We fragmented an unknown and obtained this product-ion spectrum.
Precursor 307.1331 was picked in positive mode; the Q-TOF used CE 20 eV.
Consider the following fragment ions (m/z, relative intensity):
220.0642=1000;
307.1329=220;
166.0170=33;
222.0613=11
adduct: [M+H]+
fragments: 220.0642 C11H11ClN3+; 166.0170 C7H5ClN3+
neutral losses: C4H9NO (morpholine) to 220.0642
formula: C15H19ClN4O
smiles: N#Cc1cnc(N2CCCC2CN2CCOCC2)c(Cl)c1
name: 5-chloro-6-{2-[(morpholin-4-yl)methyl]pyrrolidin-1-yl}pyridine-3-carbonitrile
